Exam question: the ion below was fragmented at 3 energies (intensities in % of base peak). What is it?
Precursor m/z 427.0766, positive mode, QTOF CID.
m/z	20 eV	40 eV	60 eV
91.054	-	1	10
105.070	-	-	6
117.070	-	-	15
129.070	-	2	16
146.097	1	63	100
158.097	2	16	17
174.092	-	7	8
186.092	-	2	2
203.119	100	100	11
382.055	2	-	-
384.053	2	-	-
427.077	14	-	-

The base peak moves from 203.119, C12H15N2O+, at the lowest energy to 146.097, C10H12N+, at the highest.
{"adduct": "[M+H]+", "fragments": "203.119 C12H15N2O+, 158.097 C11H12N+, 146.097 C10H12N+, 129.070 C10H9+, 117.070 C9H9+, 91.054 C7H7+", "formula": "C20H19BrN4O2", "smiles": "N1(Cc2nc(-c3cccc(Br)c3)no2)CCC(C(N)=O)(c2ccccc2)C1"}
